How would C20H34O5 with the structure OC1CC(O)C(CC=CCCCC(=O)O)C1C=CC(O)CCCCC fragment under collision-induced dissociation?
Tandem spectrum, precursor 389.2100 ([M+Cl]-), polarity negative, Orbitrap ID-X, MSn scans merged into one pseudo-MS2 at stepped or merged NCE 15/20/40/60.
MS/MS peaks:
big peaks | 353.232 [C20H33O5-]
mid-size peaks | 43.019 [C2H3O-] 165.128 [C11H17O-] 193.123 [C12H17O2-] 247.205 [C17H27O-] 309.206 [C18H29O4-] 335.221 [C20H31O4-]
small peaks | 59.013 [C2H3O2-] 83.050 [C5H7O-] 111.081 [C7H11O-] 193.159 [C13H21O-] 291.195 [C18H27O3-]
